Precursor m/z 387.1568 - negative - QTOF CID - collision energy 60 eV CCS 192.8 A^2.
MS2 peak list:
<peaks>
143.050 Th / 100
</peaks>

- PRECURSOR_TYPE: [M+HCOO]-
- Suggest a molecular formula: C19H22N2O4
- Structure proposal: NC(=O)CC1(O)CCCN(C(=O)COc2cccc3ccccc23)C1
